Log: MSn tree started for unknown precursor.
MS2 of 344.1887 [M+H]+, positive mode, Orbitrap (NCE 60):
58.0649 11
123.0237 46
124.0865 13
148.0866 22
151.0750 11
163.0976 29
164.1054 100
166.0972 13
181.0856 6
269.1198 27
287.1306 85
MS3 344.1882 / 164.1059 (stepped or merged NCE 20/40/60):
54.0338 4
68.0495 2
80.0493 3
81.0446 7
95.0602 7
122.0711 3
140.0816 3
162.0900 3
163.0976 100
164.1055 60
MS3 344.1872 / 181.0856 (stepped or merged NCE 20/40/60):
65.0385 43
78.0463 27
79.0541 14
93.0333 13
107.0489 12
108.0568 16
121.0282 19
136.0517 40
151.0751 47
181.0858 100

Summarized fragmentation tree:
C18H23FN5O+, minus C10H11FNO gives C8H12N4+
Formula: C18H22FN5O
Smiles: Cc1nc(N2CCN(C)CC2)nc(C)c1NC(=O)c1cccc(F)c1
